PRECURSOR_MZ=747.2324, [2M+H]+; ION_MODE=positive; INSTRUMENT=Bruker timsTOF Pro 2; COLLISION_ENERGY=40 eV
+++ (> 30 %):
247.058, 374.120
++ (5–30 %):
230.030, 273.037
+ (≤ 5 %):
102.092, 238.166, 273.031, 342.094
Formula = C15H23N3O4S2
Groups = methoxy; sulfonamide; urea; pyrrolidine; thiophene
Smiles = COC1CC(NC(=O)NCC2CCN(S(=O)(=O)c3cccs3)C2)C1
